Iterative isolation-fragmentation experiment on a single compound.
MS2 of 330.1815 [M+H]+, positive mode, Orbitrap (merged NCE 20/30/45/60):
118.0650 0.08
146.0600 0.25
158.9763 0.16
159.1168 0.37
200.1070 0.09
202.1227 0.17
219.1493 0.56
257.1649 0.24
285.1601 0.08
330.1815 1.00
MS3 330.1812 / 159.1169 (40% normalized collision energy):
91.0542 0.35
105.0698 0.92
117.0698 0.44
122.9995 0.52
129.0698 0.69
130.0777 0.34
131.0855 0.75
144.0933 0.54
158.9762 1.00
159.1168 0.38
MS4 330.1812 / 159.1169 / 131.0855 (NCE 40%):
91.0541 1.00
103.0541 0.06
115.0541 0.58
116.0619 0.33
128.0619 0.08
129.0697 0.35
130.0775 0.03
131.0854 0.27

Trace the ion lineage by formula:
C18H24N3O3+, minus C6H9N3O3 gives C12H15+, minus C2H4 gives C10H11+
{"formula": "C18H23N3O3", "name": "Lenalidomide-C5-NH2", "smiles": "O=C1CCC(N2Cc3c(CCCCCN)cccc3C2=O)C(=O)N1"}
